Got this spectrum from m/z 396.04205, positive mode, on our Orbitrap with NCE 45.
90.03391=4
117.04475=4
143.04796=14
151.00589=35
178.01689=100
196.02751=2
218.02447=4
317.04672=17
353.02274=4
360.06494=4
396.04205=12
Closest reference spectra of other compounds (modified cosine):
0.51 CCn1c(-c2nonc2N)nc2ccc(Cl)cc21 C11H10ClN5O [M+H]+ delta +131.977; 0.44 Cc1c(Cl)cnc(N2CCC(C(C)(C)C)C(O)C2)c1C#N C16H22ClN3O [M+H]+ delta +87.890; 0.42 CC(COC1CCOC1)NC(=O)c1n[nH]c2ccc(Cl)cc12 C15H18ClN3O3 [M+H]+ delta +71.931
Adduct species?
[M+H]+
Determine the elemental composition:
C19H11Cl2N5O
Identify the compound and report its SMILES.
COc1ccc2nc(Cl)c(-c3nnc4c(Cl)nc5ccccc5n34)cc2c1
Molecule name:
STING Agonist 1a
